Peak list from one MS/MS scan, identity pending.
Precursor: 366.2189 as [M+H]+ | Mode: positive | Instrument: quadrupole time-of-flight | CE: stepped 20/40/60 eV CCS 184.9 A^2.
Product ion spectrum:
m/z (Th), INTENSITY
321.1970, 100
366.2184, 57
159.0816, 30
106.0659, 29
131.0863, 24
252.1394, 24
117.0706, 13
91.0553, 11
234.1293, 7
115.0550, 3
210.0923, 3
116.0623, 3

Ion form [M+H]+; neutral M computed as 366.2189 - 1.0073 = 365.2116.
Considering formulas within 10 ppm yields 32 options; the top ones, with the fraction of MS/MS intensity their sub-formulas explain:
C19H28FN3O3 +0.4 ppm, 86%
C13H29FN7O2P +3.2 ppm, 85%
C22H27N3O2 +3.5 ppm, 100%
C12H25F2N9O2 +4.6 ppm, 72%
C15H24FN9O +7.8 ppm, 99%
In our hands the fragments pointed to C22H27N3O2: +3.5 ppm, RDBE 11.
Subformula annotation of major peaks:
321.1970 C21H25N2O+, loss of formamide (or NH3 + CO) (CH3NO)
252.1394 C17H18NO+, loss of C5H10N2O
159.0816 C11H11O+, loss of C11H17N3O
131.0863 C10H11+, loss of C12H17N3O2
106.0659 C7H8N+, loss of C15H20N2O2
Putative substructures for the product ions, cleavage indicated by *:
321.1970 *C1CCCN1Cc1cccc(NC(=O)CCCc2ccccc2)c1
252.1394 *Cc1cccc(NC(=O)CCCc2ccccc2)c1
106.0659 *Cc1cccc(N*)c1
Verdict: NC(=O)C1CCCN1Cc1cccc(NC(=O)CCCc2ccccc2)c1 (formula C22H27N3O2).
